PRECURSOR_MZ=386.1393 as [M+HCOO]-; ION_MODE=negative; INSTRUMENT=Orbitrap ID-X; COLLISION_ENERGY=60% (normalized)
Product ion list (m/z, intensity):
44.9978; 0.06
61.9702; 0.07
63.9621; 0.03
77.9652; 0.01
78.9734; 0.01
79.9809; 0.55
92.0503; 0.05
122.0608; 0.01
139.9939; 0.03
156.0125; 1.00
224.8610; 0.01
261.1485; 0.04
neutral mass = 341.1409
formula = C15H23N3O4S
class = Benzenoids > Benzene and substituted derivatives > Benzenesulfonamides
smiles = CCN1CCCC1CNC(=O)c1cc(S(N)(=O)=O)ccc1OC
name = Levosulpiride
